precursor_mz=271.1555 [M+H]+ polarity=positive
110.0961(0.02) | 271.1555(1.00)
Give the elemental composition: C15H18N4O. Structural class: Organoheterocyclic compounds > Benzopyrazoles. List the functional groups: amide, tertiary amine, benzene ring, piperidine, pyrazole. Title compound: Facinicline. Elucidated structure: O=C(NC1CN2CCC1CC2)c1n[nH]c2ccccc12. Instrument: Orbitrap ID-X. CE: NCE 20%.
